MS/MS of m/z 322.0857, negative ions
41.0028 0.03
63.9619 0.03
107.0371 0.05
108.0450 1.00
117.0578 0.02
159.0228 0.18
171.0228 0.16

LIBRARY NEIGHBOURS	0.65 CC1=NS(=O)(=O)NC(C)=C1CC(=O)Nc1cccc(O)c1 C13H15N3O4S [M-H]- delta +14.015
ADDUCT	[M-H]-
FORMULA	C14H17N3O4S
FRAGMENTS	171.0228 C6H7N2O2S-; 159.0228 C5H7N2O2S-; 108.0450 C6H6NO-; 107.0371 C6H5NO-; 63.9619 O2S-
SMILES	CC1=NS(=O)(=O)NC(C)=C1CCC(=O)Nc1ccc(O)cc1
INSTRUMENT	Orbitrap ID-X
COLLISION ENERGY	NCE 60%
